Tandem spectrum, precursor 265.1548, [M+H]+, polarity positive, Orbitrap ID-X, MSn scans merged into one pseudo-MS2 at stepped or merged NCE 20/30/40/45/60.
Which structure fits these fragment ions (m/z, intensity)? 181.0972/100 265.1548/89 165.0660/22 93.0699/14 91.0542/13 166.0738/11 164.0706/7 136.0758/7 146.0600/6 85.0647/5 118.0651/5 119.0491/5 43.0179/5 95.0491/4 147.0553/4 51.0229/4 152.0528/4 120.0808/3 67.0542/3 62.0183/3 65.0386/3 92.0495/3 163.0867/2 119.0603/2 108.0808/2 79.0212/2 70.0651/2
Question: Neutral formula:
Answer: C14H20N2O3
Question: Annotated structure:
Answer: CC(C)c1cc(C(=O)NC2(C)CCOC2)cc(=O)[nH]1
